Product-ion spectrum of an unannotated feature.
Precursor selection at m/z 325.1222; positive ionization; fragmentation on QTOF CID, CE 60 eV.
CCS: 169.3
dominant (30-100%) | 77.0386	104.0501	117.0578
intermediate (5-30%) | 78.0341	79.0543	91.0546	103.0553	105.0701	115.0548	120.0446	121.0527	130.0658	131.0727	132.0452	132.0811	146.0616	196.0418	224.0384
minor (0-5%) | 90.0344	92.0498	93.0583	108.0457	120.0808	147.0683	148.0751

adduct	[M+H]+
neutral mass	324.1144
precursor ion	C15H21N2O4S+
fragments	132.0811 C9H10N+; 132.0452 C8H6NO+; 130.0658 C9H8N+; 117.0578 C8H7N+; 104.0501 C7H6N+; 103.0553 C8H7+; 78.0341 C5H4N+; 77.0386 C6H5+
formula	C15H20N2O4S
smiles	O=C(c1cccc(N2CCCS2(=O)=O)c1)N1CCCC(O)C1
